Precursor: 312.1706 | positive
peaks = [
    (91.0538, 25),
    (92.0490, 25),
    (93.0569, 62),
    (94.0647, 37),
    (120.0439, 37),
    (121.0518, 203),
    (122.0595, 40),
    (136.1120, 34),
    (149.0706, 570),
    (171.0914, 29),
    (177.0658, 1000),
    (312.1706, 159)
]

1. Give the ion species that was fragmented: [M+H]+
2. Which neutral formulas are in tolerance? C18H21N3O2 (-0.2 ppm), C9H23FN7O2P (-0.5 ppm), C10H23ClFN7O (-1.1 ppm), C8H19F2N9O2 (+1.1 ppm), C13H22ClN7 (+2.6 ppm); 13 CHNOPSFCl formulas within 5 ppm
3. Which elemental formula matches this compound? C18H21N3O2
4. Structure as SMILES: C1CC1c1ccc(=O)n(CC(=O)NCCCc2ccccc2)n1
5. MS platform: Orbitrap ID-X
6. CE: merged NCE 15/20/60
